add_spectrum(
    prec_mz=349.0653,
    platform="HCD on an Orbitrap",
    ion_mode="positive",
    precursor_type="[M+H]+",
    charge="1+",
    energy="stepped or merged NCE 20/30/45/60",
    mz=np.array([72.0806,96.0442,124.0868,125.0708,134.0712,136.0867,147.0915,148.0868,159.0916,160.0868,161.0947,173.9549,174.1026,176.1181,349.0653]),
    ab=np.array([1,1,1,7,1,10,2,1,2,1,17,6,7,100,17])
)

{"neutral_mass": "348.0586", "fragments": "176.1181 C10H14N3+; 174.1026 C10H12N3+; 173.9549 C5H5BrNO+; 161.0947 C9H11N3+; 136.0867 C7H10N3+", "formula": "C15H17BrN4O", "rdbe": "9", "smiles": "CCc1cnc(N2CCC(Oc3ccncc3Br)C2)nc1"}
